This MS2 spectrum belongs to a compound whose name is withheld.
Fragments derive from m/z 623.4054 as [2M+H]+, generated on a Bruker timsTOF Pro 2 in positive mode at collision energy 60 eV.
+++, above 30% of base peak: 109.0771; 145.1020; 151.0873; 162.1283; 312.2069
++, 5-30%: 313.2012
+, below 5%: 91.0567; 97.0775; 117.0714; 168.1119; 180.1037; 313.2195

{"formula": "C19H25N3O", "smiles": "Cc1n[nH]c(C)c1CCC(=O)N1CC(C)CC1c1ccccc1", "name": "3-(3,5-dimethyl-1H-pyrazol-4-yl)-1-(4-methyl-2-phenylpyrrolidin-1-yl)propan-1-one"}
